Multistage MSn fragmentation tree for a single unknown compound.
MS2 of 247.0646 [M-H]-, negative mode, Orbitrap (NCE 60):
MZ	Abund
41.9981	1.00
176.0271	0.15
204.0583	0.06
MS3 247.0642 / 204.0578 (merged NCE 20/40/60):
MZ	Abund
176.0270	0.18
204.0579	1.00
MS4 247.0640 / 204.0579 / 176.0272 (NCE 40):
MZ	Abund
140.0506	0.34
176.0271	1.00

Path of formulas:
C13H12ClN2O-, minus CHNO gives C12H11ClN-, minus C2H4 gives C10H7ClN-
1. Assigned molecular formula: C13H13ClN2O
2. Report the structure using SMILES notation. NC(=O)C1CCCc2c1[nH]c1ccc(Cl)cc21
